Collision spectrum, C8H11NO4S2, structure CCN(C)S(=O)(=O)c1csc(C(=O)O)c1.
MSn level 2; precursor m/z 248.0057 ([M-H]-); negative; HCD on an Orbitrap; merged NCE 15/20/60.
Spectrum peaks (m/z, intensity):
#mass;Height
204.015;100
82.996;43
146.957;13
64.970;10
63.962;10
248.005;5
80.980;5
56.980;4
175.984;3
91.981;3
81.988;2
